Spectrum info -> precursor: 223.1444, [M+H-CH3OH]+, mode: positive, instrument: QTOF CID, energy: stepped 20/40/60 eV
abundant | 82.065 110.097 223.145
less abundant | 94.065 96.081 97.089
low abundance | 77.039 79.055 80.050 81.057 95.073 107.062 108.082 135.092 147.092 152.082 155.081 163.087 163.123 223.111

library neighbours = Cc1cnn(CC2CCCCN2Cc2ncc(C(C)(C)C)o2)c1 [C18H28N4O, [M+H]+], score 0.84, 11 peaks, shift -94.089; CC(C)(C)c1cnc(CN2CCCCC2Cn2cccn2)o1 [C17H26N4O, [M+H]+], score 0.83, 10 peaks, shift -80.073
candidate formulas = C13H22N2O3 (+1.2 ppm), C11H24F2N2S (+2.0 ppm), C10H23FN2O4 (-3.3 ppm), C11H19FN6 (-8.6 ppm); 8 CHNOPSFCl formulas within 10 ppm
formula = C13H22N2O3
fragments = 110.097 C7H12N+; 97.089 C6H11N+; 82.065 C5H8N+
groups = methoxy; tertiary amine; piperidine
smiles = COCc1cc(CN2CCCC(C)(OC)C2)no1
